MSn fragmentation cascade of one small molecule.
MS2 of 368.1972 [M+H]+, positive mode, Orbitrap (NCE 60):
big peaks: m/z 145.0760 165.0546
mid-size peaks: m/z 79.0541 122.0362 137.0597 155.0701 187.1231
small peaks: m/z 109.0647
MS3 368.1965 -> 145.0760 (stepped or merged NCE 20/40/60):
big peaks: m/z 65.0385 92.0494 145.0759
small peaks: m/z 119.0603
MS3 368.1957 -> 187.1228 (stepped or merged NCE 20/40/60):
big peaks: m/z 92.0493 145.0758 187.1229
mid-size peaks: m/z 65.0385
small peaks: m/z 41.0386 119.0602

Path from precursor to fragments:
C21H26N3O3+ -(C12H17NO3)-> C9H9N2+
C21H26N3O3+ -(C9H11NO3)-> C12H15N2+
Q: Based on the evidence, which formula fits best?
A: C21H25N3O3
Q: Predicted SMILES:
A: c12ccccc1n(CCC)c(C(C)NC(=O)c1ccc(OC)c(OC)c1)n2
